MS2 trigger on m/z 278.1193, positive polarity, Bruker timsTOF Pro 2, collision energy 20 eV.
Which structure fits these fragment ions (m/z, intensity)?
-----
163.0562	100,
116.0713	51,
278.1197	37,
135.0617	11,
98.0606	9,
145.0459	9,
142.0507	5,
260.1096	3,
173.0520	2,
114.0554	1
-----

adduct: [M+H]+
formula: C15H16FNO3
smiles: O=C(O)C1CCN(C(=O)C2CC2c2cccc(F)c2)C1
